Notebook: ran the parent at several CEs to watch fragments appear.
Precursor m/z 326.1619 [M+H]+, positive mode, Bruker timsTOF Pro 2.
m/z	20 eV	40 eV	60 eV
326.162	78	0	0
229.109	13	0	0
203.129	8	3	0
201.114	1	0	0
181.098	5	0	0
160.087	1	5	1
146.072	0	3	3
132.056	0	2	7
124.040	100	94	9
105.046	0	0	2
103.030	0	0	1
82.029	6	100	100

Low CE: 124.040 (C6H6NO2+) most intense. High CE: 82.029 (C4H4NO+) most intense.
FORMULA: C17H19N5O2
SMILES: Cc1noc(C)c1C(=O)N1CCCN(c2ncccc2C#N)CC1
